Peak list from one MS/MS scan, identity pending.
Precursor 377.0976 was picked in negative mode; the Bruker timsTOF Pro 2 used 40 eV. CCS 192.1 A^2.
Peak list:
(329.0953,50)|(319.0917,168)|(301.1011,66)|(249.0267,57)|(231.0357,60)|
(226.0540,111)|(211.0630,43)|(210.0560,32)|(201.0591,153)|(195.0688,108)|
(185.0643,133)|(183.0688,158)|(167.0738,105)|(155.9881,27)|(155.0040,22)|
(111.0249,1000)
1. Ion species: [M-H]-
2. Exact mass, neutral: 378.1050
3. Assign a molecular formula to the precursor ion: C18H18FN2O4S-
4. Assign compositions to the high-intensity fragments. 319.0917 C16H16FN2O2S-; 301.1011 C16H17N2O2S-; 111.0249 C6H4FO-
5. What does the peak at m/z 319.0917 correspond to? C16H16FN2O2S-
6. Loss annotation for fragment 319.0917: C2H2O2
7. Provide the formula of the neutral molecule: C18H19FN2O4S
8. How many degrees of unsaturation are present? 10
9. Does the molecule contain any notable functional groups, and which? amide; sulfonamide; benzene ring; pyrrolidine; aryl fluoride
10. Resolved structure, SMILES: O=C(COc1ccccc1F)Nc1ccc(S(=O)(=O)N2CCCC2)cc1
